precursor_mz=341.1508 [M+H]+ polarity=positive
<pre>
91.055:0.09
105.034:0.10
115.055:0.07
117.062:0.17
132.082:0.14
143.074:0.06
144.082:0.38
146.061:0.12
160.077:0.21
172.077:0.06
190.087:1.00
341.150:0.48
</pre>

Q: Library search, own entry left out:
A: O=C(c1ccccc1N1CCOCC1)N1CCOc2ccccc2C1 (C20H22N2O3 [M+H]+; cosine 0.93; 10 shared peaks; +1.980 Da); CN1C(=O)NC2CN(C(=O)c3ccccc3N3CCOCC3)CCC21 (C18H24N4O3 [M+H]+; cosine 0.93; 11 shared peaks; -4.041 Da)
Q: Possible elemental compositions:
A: C13H22F2N2O6 (-3.1 ppm), C19H20N2O4 (+3.6 ppm), C17H17FN6O (-3.7 ppm), C13H29N2O2PS2 (+8.0 ppm); 61 CHNOPSFCl formulas within 10 ppm
Q: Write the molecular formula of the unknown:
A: C19H20N2O4
Q: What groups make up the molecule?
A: carboxylic acid, amide, aniline nitrogen, benzene ring, morpholine
Q: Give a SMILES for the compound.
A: O=C(O)c1ccc(CNC(=O)c2ccccc2N2CCOCC2)cc1
Q: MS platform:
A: Bruker timsTOF Pro 2
Q: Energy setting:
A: 20/40/60 eV combined
Q: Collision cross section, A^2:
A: 185.7
